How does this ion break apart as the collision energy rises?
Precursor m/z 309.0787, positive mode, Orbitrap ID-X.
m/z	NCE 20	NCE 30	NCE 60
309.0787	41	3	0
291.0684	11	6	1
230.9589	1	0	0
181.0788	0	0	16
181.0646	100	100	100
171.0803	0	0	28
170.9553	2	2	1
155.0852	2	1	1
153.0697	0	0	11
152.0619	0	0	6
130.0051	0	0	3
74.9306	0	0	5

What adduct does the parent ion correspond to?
[M+H]+
Assign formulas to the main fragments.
291.0684 C18H12ClN2+; 181.0646 C13H9O+; 153.0697 C12H9+
Candidate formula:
C18H13ClN2O
Proper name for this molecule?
N-(5-chloro-2-pyridinyl)-1,2-dihydro-5-acenaphthylenecarboxamide
What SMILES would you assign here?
O=C(Nc1ccc(Cl)cn1)c1ccc2c3c(cccc13)CC2
